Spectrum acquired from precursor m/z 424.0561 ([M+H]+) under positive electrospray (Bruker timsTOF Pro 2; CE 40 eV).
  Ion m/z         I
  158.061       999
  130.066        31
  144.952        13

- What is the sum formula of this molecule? C18H18ClN3O3S2
- What's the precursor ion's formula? C18H19ClN3O3S2+
- Compound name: 3-{4-[(5-chlorothiophen-2-yl)sulfonyl]piperazine-1-carbonyl}-1-methyl-1H-indole
- Resolved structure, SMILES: Cn1cc(C(=O)N2CCN(S(=O)(=O)c3ccc(Cl)s3)CC2)c2ccccc21
